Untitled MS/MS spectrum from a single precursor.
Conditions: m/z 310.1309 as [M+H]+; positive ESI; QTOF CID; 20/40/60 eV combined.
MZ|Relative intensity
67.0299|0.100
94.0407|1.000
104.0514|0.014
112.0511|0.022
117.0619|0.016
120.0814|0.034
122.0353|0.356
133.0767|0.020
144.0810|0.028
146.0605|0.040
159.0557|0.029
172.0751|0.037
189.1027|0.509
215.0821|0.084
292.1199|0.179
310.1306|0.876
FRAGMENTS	292.1199 C16H14N5O+, 215.0821 C12H11N2O2+, 189.1027 C11H13N2O+, 172.0751 C11H10NO+, 122.0353 C5H4N3O+, 94.0407 C4H4N3+
NEUTRAL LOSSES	H2O (water) to 292.1199
FORMULA	C16H15N5O2
GROUPS	amide; aniline nitrogen; benzene ring
SMILES	Cc1coc(-c2cc(NC(=O)c3nccnc3N)ccc2C)n1
